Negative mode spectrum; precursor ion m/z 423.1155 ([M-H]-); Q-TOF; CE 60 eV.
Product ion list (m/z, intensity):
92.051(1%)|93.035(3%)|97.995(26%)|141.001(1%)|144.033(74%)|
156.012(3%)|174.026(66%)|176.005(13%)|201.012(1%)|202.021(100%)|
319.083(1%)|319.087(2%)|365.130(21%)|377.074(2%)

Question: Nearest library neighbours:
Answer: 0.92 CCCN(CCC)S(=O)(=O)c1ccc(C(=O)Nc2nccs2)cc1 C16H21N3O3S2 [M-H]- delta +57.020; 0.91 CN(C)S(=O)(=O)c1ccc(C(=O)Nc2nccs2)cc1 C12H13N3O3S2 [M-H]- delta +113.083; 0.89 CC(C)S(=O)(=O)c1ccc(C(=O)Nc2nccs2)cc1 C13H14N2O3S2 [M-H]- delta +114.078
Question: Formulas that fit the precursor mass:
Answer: C13H16F4N8O4 (-0.7 ppm), C18H24N4O4S2 (-2.6 ppm), C23H24ClF3S (-2.7 ppm), C16H21N6O6P (-7.6 ppm); 241 CHNOPSFCl formulas within 10 ppm
Question: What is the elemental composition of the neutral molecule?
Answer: C18H24N4O4S2
Question: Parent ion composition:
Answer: C18H23N4O4S2-
Question: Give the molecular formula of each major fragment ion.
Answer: 156.012 C6H6NO2S-, 97.995 C3H2N2S-
Question: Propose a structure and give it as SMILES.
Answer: CCC(CO)N1CCN(S(=O)(=O)c2ccc(C(=O)Nc3nccs3)cc2)CC1
Question: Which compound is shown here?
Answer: 4-{[4-(1-hydroxybutan-2-yl)piperazin-1-yl]sulfonyl}-N-(1,3-thiazol-2-yl)benzamide
